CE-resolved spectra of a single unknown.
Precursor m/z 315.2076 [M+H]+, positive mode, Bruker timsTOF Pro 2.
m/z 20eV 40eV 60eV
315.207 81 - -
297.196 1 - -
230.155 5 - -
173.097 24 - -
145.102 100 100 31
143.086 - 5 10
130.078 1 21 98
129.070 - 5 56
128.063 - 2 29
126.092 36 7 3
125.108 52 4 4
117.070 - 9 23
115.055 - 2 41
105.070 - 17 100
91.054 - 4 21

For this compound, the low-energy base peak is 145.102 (C11H13+) and the high-energy base peak is 105.070 (C8H9+).
1. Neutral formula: C19H26N2O2
2. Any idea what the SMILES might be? C1CC1(C(=O)NC(C)CN1CCCC1=O)c1cc(C)cc(C)c1
